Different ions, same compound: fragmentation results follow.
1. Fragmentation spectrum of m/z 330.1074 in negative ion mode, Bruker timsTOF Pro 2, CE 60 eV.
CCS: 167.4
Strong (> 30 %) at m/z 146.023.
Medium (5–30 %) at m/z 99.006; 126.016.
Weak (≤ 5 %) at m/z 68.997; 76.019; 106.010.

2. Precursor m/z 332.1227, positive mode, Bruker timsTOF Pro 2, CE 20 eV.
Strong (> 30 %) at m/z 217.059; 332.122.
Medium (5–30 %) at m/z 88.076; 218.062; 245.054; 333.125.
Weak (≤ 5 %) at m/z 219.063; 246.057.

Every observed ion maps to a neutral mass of 331.1147 from 330.1074 as [M-H]-; 331.1154 from 332.1227 as [M+H]+.
Q: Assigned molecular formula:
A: C14H16F3N3O3
Q: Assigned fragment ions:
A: from the [M-H]- precursor, 146.023 C6H3F3N-, 126.016 C6H2F2N-, 106.010 C6HFN-, 68.997 CF3-
Q: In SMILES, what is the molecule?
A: CC(NC(=O)c1ccncc1C(F)(F)F)C(=O)N1CCOCC1
Q: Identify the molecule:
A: N-[1-(morpholin-4-yl)-1-oxopropan-2-yl]-3-(trifluoromethyl)pyridine-4-carboxamide
